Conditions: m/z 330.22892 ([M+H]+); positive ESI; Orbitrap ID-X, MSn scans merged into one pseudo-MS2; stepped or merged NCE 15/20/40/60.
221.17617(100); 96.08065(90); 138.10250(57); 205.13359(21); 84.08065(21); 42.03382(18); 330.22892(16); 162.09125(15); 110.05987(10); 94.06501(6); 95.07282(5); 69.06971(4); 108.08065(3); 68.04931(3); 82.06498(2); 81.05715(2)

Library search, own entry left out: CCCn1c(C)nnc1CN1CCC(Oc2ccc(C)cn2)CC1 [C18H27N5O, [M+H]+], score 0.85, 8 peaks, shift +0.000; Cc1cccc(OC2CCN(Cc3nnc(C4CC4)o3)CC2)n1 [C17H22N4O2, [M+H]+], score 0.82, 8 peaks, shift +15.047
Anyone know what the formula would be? C18H27N5O
Elucidated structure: CC(C)c1nnc(CN2CCC(Oc3ncccc3C)CC2)n1C
